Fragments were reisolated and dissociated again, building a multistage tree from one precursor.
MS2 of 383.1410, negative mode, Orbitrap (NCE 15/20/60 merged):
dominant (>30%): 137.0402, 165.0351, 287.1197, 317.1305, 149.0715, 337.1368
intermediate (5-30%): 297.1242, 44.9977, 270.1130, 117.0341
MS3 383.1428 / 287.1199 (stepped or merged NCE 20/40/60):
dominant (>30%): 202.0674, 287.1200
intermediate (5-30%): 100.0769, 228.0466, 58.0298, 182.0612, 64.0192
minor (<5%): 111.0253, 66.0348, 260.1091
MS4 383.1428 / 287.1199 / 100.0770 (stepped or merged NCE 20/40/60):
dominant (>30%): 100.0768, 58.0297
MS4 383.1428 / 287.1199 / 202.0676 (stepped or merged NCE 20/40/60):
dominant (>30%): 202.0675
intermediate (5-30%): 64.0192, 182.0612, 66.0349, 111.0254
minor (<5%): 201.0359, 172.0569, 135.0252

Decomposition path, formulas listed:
C18H21F2N2O5-, minus C2H5FO3 gives C16H16FN2O2-, minus C11H6FNO gives C5H10NO-
C18H21F2N2O5-, minus C2H5FO3 gives C16H16FN2O2-, minus C4H7NO gives C12H9FNO-
Question: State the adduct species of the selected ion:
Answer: [M+HCOO]-
Question: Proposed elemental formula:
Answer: C17H20F2N2O3
Question: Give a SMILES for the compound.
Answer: CC(C)N1C(=O)CCC1C(=O)NC1(c2c(F)cccc2F)COC1
